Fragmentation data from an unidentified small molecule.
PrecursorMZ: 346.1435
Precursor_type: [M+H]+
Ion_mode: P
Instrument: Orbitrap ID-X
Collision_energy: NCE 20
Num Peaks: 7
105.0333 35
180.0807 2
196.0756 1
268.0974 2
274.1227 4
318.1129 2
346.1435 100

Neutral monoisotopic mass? 345.1365
Give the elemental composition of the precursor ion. C22H20NO3+
Can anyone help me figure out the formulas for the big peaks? 274.1227 C19H16NO+, 105.0333 C7H5O+
What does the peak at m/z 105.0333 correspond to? C7H5O+
Fragment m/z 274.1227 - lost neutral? C3H4O2
Which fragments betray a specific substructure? 105.0333 = benzoyl
Best-fit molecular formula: C22H19NO3
Unsaturation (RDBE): 14
Functional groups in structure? ester, amide, benzene ring
In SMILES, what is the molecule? CCOC(=O)c1ccc(N(C(=O)c2ccccc2)c2ccccc2)cc1
Compound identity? ethyl 4-(benzoylanilino)benzoate
